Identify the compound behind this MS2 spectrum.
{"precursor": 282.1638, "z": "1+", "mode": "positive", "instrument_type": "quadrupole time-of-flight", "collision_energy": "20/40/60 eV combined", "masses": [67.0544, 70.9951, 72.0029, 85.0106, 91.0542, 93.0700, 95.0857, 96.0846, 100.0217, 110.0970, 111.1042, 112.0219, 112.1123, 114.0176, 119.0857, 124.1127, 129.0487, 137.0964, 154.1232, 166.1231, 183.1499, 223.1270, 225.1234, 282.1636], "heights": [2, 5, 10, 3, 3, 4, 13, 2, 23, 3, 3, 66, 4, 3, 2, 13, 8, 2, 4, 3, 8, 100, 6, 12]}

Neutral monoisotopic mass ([M+H]+): 282.1638 - 1.0073 = 281.1565 Da
Even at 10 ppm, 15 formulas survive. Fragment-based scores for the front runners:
C14H23N3OS +1.2 ppm, 96%
C11H24FN3O2S -2.9 ppm, 68%
C7H20FN9S +6.7 ppm, 84%
Alternative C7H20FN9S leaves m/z 124.1127 unexplained; C14H23N3OS annotates it as C8H14N+.
Top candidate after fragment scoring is C14H23N3OS at +1.2 ppm with RDBE 5.
So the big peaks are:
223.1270 C12H19N2S+, loss of C2H5NO
124.1127 C8H14N+, loss of C6H10N2OS
112.0219 C5H6NS+, loss of C9H18N2O
100.0217 C4H6NS+, loss of C10H18N2O
95.0857 C7H11+, loss of C7H13N3OS
Pieces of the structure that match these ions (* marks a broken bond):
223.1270 *C(NCc1nc(C)cs1)C1CCCCC1
112.0219 *Cc1nc(C)cs1
100.0217 *c1nc(C)cs1
95.0857 *C(*)C1CCCCC1
Formula C14H23N3OS - structure Cc1csc(CNC(CC(N)=O)C2CCCCC2)n1.
